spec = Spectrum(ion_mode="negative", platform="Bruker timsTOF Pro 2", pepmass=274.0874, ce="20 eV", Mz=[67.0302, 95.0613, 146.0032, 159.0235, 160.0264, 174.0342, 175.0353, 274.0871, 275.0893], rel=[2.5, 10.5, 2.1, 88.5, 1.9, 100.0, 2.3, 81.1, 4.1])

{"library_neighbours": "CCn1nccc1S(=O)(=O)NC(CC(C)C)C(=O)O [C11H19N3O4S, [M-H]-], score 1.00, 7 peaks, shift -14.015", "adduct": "[M-H]-", "formula": "C10H17N3O4S", "smiles": "CCn1nccc1S(=O)(=O)NC(C(=O)O)C(C)C"}
